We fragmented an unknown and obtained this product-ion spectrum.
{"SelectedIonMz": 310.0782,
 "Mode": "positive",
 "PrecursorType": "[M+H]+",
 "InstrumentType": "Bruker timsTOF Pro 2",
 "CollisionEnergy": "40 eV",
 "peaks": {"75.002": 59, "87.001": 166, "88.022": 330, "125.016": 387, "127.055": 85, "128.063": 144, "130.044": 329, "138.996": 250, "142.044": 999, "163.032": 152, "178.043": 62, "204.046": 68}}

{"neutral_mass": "309.0703", "precursor_ion": "C14H17ClN3OS+", "formula": "C14H16ClN3OS", "rdbe": "8", "groups": "alcohol; aniline nitrogen; benzene ring; pyrrolidine; aryl chloride", "smiles": "CCc1nsc(N2CCC(O)C2c2ccc(Cl)cc2)n1"}
